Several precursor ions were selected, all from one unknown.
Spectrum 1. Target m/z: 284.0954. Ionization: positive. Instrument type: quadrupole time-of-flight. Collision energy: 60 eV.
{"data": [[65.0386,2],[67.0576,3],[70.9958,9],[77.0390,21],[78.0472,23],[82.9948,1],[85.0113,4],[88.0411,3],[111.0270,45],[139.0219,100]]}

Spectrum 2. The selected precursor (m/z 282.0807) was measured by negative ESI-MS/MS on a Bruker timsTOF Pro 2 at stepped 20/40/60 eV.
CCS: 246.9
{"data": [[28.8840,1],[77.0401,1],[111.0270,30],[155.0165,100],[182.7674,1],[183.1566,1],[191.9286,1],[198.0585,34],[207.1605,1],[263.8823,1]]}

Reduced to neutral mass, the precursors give 283.0881 from 284.0954 as [M+H]+; 283.0880 from 282.0807 as [M-H]-.
{"formula": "C13H17NO4S", "fragments": "from the [M+H]+ precursor, 139.0219 C7H7OS+, 111.0270 C6H7S+, 88.0411 C3H6NO2+", "smiles": "Cc1cc(C(=O)N2CCOC(CC(=O)O)C2)c(C)s1"}
